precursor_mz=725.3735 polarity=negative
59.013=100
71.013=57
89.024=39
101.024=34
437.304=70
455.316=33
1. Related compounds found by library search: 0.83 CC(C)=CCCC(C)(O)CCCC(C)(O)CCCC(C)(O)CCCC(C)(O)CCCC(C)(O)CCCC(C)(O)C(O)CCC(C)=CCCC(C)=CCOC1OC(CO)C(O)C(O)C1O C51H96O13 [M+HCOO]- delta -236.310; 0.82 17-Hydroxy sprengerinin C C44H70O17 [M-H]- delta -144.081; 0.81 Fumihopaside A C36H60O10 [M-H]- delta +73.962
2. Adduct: [M+HCOO]-
3. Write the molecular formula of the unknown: C36H56O12
4. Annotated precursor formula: C37H57O14-
5. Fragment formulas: 437.304 C29H41O3-; 101.024 C4H5O3-; 89.024 C3H5O3-; 71.013 C3H3O2-; 59.013 C2H3O2-
6. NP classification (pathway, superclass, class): Terpenoids > Triterpenoids
7. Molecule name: Bartogenic acid 28-O-b-D-glucopyranosyl
8. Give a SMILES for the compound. CC1(C)CCC2(C(=O)OC3OC(CO)C(O)C(O)C3O)CCC3(C)C(=CCC4C5(C)CC(O)C(O)C(C)(C(=O)O)C5CCC43C)C2C1O
9. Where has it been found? Quercus robur, Barringtonia acutangula
10. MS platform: Orbitrap ID-X
11. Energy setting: NCE 60%
